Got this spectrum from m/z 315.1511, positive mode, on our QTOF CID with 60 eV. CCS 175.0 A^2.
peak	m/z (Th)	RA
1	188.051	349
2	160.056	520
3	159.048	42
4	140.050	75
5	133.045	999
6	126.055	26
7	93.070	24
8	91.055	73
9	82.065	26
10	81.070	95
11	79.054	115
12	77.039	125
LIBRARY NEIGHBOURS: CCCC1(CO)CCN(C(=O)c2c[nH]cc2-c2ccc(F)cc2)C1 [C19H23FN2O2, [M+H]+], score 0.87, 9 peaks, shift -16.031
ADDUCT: [M+H]+
FORMULA: C18H19FN2O2
FRAGMENTS: 188.051 C11H7FNO+; 160.056 C10H7FN+; 81.070 C6H9+; 79.054 C6H7+; 77.039 C6H5+
DIAGNOSTIC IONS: 77.039 = phenyl
SMILES: c1cc(F)ccc1-c1c[nH]cc1C(=O)N1CCC2(CCOC2)C1
